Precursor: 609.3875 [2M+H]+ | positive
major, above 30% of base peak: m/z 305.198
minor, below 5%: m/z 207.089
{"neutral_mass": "304.1899", "formula": "C16H24N4O2", "smiles": "O=C(NC(C)(C)C(C)(C)C)c1oc(-c2cnn(C)c2)nc1C", "instrument": "Bruker timsTOF Pro 2", "collision_energy": "20 eV", "ccs": "257.6"}
